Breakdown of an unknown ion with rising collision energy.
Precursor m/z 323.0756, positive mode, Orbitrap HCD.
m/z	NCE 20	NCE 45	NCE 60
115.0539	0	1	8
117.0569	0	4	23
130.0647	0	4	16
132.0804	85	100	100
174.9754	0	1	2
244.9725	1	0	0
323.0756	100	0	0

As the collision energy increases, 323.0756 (C16H14ClF2N2O+) gives way to 132.0804 (C9H10N+) as the dominant ion.
- Anyone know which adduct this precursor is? [M+H]+
- MS2 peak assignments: 132.0804 C9H10N+, 130.0647 C9H8N+, 117.0569 C8H7N+
- Predicted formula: C16H13ClF2N2O
- Elucidated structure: O=C(NC1CCc2ncccc2C1)c1cc(F)c(Cl)cc1F
